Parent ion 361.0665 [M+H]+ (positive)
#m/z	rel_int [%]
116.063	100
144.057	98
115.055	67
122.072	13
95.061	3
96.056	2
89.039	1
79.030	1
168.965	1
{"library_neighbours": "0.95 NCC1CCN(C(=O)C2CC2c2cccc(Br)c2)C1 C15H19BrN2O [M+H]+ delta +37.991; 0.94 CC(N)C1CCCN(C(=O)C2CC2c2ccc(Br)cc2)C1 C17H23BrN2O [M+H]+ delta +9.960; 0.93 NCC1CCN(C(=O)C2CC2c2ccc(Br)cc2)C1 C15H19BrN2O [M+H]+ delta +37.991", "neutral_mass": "360.0586", "formula": "C16H17BrN4O", "precursor_ion": "C16H18BrN4O+", "smiles": "O=C(NCCNc1cnccn1)C1CC1c1ccc(Br)cc1", "instrument": "Bruker timsTOF Pro 2", "collision_energy": "60 eV", "ccs": "187.2"}
